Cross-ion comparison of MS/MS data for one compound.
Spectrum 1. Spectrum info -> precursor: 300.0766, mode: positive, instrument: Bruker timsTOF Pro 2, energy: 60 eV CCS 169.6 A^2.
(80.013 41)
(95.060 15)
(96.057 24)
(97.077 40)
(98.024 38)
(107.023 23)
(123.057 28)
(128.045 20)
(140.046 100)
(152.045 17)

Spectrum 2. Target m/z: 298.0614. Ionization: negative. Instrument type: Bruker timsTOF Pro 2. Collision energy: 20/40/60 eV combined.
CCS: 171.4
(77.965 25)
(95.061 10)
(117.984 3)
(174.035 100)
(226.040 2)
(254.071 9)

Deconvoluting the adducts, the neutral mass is 299.0693 from 300.0766 as [M+H]+; 299.0687 from 298.0614 as [M-H]-.
FORMULA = C10H13N5O4S
FRAGMENTS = from the [M-H]- precursor, 254.071 C9H12N5O2S-, 174.035 C5H8N3O2S-, 95.061 C5H7N2-, 77.965 NO2S-
SMILES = CCn1cc(S(=O)(=O)Nc2cc(C(=O)O)n(C)n2)cn1
